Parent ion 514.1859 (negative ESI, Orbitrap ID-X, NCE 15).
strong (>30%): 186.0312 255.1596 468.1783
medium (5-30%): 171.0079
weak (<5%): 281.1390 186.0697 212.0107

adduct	[M+HCOO]-
formula	C24H28ClN5O3
rdbe	13
name	1-(5-chloro-2,4-dimethoxyphenyl)-3-[4-methyl-2-(4-methylpiperazin-1-yl)quinolin-6-yl]urea
smiles	c1cc2nc(N3CCN(C)CC3)cc(C)c2cc1NC(=O)Nc1cc(Cl)c(OC)cc1OC
